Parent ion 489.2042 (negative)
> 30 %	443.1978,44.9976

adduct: [M+HCOO]-
candidate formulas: C24H29FN2O5 (-0.1 ppm), C16H33FN4O7S (+1.3 ppm), C27H34ClFS (+1.4 ppm), C25H30F2N2OS (+2.9 ppm), C14H30ClF5N6O2 (+4.7 ppm); 75 CHNOPSFCl formulas within 5 ppm
formula: C24H29FN2O5
neutral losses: CH2O2 (formic acid from the adduct) to 443.1978
groups: amide; methoxy; benzene ring; piperidine; aryl fluoride
smiles: COc1cc(C(=O)N2CCCC(C)(C(=O)NCc3ccc(F)cc3)C2)cc(OC)c1OC
instrument: Orbitrap ID-X
collision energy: NCE 20
